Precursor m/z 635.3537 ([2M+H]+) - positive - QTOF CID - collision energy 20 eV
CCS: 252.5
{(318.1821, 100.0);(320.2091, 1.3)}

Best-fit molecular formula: C17H23N3O3. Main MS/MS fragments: 318.1821 C17H24N3O3+.
